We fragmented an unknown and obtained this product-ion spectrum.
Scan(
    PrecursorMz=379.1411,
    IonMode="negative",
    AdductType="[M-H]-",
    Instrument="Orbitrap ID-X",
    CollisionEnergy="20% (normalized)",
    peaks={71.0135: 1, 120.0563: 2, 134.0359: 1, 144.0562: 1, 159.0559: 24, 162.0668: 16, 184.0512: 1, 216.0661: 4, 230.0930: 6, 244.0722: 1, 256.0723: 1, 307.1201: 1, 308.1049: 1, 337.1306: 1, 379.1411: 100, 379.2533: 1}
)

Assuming [M-H]-, what neutral mass results? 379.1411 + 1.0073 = 380.1484 Da.
Formula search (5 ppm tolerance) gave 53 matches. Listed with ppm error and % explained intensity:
C20H20N4O4 -0.2 ppm, 100%
C13H20N10O2S -2.0 ppm, 100%
C15H21ClN8O2 +2.0 ppm, 100%
Coverage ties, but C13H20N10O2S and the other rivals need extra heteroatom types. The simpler C20H20N4O4 is right (-0.2 ppm; RDBE 13).
Fragment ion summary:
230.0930 C12H12N3O2-, loss of C8H7NO2
216.0661 C12H10NO3-, loss of C8H9N3O
162.0668 C8H8N3O-, loss of C12H11NO3
159.0559 C9H7N2O-, loss of C11H12N2O3
Fragment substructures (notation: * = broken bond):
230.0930 *CC(C*)C(=O)N1CCC(=O)Nc2ccncc21
216.0661 *C(=O)C1CC(=O)N(c2ccccc2OC)C1
162.0668 *N1CCC(=O)Nc2ccncc21
This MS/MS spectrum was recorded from COc1ccccc1N1CC(C(=O)N2CCC(=O)Nc3ccncc32)CC1=O, which has the formula C20H20N4O4.
